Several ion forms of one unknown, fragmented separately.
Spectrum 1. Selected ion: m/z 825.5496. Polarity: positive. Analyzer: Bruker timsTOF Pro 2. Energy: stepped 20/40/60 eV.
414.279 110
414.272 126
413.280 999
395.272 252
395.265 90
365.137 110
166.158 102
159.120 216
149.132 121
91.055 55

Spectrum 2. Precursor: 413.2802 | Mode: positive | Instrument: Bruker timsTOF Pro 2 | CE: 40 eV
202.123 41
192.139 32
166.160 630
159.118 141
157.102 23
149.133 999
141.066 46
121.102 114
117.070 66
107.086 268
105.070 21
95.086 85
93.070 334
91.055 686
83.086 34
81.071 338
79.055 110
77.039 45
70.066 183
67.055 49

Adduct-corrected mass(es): 412.2712 from 825.5496 as [2M+H]+, 412.2729 from 413.2802 as [M+H]+.
Write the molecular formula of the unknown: C25H36N2O3. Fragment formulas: from the [2M+H]+ precursor, 413.280 C25H37N2O3+; 166.158 C11H20N+; 149.132 C11H17+; 91.055 C7H7+. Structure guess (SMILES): c1(C2CCCC(NC(=O)C(=O)N3CCCC3C3CC(C)CCC3O)C2)ccccc1.
